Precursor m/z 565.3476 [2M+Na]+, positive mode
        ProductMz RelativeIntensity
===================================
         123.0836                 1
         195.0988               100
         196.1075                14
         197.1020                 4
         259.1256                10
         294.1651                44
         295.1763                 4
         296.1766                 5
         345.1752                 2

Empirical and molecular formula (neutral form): C14H25NO4. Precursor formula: C28H50N2NaO8+. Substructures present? carboxylic acid; amide. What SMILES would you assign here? C1(C)CCCC(OCC(=O)NC(C(=O)O)C(C)C)C1. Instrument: Bruker timsTOF Pro 2. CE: 60 eV. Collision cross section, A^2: 255.1.
